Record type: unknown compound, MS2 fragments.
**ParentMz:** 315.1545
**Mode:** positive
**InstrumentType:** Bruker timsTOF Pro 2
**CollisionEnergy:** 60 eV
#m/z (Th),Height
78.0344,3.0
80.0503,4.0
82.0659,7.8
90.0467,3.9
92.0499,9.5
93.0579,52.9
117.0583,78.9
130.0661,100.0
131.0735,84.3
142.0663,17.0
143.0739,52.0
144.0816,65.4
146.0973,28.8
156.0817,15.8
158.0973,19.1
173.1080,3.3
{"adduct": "[M+H]+", "neutral_mass": "314.1464", "precursor_ion": "C15H24FN2O2S+", "formula": "C15H23FN2O2S", "rdbe": "5", "smiles": "CC(C)CS(=O)(=O)N1CCC(F)(Cc2ccccn2)CC1"}
